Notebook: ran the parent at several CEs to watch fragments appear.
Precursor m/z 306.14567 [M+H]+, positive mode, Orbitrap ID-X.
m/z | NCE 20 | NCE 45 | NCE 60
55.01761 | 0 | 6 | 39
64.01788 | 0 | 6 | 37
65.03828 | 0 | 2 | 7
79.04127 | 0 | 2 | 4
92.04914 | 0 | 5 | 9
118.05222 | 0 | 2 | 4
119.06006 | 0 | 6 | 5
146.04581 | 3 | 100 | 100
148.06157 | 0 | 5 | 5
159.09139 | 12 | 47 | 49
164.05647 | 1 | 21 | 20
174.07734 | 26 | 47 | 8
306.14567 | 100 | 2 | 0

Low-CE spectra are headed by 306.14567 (C16H16N7+); high-CE spectra are headed by 146.04581 (C6H4N5+).
1. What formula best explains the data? C16H15N7
2. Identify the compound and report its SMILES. Cc1nc2ccccc2n1C1CN(c2ccc3nncn3n2)C1
